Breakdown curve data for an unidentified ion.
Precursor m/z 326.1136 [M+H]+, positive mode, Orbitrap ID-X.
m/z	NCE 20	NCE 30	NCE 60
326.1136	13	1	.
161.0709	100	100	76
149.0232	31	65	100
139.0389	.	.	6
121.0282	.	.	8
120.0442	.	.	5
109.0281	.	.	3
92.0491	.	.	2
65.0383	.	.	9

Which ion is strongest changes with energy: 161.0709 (C9H9N2O+) at the low end, 149.0232 (C8H5O3+) at the high end.
{"fragments": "161.0709 C9H9N2O+, 149.0232 C8H5O3+", "formula": "C17H15N3O4", "smiles": "Cn1nc(CNC(=O)c2ccc3c(c2)OCO3)cc1-c1ccco1"}
